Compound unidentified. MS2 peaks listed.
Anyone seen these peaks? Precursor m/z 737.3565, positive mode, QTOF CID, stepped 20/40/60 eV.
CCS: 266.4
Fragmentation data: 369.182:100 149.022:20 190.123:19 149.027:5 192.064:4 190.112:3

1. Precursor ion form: [2M+H]+
2. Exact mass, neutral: 368.1736
3. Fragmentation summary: 369.182 C21H25N2O4+, 192.064 C10H10NO3+, 190.123 C12H16NO+, 149.022 C8H5O3+
4. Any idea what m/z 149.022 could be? C8H5O3+
5. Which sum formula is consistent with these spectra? C21H24N2O4
6. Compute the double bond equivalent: 11
7. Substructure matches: carboxylic acid; amide; tertiary amine; benzene ring; morpholine
8. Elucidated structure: CN(CC1OCCN(C)C1c1ccccc1)C(=O)c1cccc(C(=O)O)c1
9. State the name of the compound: 3-[methyl({[(2S,3S)-4-methyl-3-phenylmorpholin-2-yl]methyl})carbamoyl]benzoic acid
